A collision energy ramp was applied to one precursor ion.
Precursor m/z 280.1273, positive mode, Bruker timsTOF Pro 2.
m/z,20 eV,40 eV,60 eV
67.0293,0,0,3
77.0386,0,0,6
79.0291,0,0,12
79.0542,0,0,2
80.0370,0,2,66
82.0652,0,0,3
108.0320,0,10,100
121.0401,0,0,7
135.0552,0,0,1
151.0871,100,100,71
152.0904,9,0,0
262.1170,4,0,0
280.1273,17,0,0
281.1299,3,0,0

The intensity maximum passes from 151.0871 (C8H11N2O+) at low energy to 108.0320 (C5H4N2O+) at high energy.
Question: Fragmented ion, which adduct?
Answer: [M+H]+
Question: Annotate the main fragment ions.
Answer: 151.0871 C8H11N2O+, 108.0320 C5H4N2O+, 80.0370 C4H4N2+, 79.0291 C4H3N2+
Question: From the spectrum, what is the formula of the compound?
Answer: C11H16F3N3O2
Question: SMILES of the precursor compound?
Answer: CC(C)Cc1cc(C(=O)NCC(O)C(F)(F)F)[nH]n1
